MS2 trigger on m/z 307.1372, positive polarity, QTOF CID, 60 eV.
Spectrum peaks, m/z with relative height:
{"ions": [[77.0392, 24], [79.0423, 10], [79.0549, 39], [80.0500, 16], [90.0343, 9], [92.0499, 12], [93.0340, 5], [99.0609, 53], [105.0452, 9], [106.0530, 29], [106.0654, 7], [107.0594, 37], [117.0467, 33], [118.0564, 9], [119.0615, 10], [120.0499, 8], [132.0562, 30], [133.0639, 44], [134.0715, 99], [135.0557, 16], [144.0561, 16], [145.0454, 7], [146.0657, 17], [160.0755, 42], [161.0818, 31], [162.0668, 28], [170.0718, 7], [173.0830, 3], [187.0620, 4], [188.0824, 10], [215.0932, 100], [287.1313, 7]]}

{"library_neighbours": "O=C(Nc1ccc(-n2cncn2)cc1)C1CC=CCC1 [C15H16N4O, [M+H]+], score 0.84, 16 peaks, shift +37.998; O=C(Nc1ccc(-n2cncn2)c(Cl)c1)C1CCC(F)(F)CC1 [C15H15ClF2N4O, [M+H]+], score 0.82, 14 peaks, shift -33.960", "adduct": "[M+H]+", "candidate_formulas": "C14H23FO4S (-0.6 ppm), C7H18ClF3N8 (+1.4 ppm), C15H16F2N4O (+2.3 ppm), C13H21F2N2O2P (-3.1 ppm); 33 CHNOPSFCl formulas within 10 ppm", "formula": "C15H16F2N4O", "groups": "amide, benzene ring", "smiles": "c1(-n2cncn2)ccc(NC(=O)C2CCC(F)(F)CC2)cc1"}
